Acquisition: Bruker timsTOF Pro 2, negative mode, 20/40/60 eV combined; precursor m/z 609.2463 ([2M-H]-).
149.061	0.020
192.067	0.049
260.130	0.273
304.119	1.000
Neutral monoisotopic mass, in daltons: 305.1263
Elemental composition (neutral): C16H19NO5
Peak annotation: 304.119 C16H18NO5-, 260.130 C15H18NO3-, 192.067 C10H10NO3-
Proposed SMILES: CC1(C(=O)O)CCN(C(=O)c2ccc3c(c2)OCCCO3)C1
